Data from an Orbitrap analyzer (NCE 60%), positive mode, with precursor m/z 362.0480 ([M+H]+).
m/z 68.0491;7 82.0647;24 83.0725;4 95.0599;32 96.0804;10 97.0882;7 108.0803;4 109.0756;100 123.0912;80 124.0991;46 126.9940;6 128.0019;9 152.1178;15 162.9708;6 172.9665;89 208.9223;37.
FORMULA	C14H17Cl2N3O2S
PRECURSOR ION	C14H18Cl2N3O2S+
SMILES	n1(CC)ncc(CN(C)S(=O)(=O)c2cc(Cl)ccc2Cl)c1C
NAME	2,5-dichloro-N-[(1-ethyl-5-methyl-1H-pyrazol-4-yl)methyl]-N-methylbenzenesulfonamide
